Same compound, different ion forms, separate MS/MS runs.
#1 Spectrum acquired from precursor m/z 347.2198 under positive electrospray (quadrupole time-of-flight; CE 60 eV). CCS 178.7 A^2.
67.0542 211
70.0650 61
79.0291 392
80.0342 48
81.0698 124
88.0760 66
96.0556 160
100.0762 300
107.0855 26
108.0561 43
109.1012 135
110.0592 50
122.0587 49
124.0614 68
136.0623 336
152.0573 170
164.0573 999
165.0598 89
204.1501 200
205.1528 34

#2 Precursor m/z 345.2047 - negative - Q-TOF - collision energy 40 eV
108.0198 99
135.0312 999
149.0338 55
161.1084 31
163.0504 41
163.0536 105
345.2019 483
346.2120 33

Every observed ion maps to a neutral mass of 346.2125 from 347.2198 as [M+H]+; 346.2120 from 345.2047 as [M-H]-.
{"formula": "C17H26N6O2", "fragments": "from the [M+H]+ precursor, 164.0573 C6H6N5O+; 152.0573 C5H6N5O+; 136.0623 C5H6N5+; 100.0762 C5H10NO+; 67.0542 C5H7+", "smiles": "c1(=O)[nH]nc2ccc(NCC3(CN4CCOCC4)CCCCC3)nn12"}
